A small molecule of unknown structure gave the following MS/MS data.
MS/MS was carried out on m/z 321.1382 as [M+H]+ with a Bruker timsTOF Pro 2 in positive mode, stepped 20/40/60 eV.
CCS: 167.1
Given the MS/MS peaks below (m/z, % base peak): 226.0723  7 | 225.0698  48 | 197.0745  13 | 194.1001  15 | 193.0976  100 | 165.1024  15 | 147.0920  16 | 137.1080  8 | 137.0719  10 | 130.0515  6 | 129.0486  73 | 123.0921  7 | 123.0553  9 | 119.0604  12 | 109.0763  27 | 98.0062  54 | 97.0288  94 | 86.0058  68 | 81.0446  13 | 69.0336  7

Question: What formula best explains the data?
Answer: C15H20N4O2S
Question: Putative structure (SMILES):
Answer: CCn1cc(C2OCCC2C(=O)N(C)Cc2nccs2)cn1
Question: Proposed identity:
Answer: (2S,3S)-2-(1-ethyl-1H-pyrazol-4-yl)-N-methyl-N-[(1,3-thiazol-2-yl)methyl]oxolane-3-carboxamide
